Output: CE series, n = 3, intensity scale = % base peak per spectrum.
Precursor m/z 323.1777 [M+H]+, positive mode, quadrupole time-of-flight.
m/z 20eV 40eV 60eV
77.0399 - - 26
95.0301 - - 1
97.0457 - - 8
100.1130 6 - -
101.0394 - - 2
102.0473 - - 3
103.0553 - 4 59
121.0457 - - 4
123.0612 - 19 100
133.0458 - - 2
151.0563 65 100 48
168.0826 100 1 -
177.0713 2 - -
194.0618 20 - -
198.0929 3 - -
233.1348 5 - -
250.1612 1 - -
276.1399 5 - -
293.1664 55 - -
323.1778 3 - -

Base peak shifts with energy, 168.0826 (C9H11FNO+) first, then 123.0612 (C8H8F+) at the top of the ramp.
1. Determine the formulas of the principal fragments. 293.1664 C16H22FN2O2+, 194.0618 C10H9FNO2+, 168.0826 C9H11FNO+, 151.0563 C9H8FO+, 123.0612 C8H8F+
2. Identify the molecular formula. C17H23FN2O3
3. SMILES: C=CCC(CC)NC(=O)NCCc1cc(F)cc2c1OCOC2
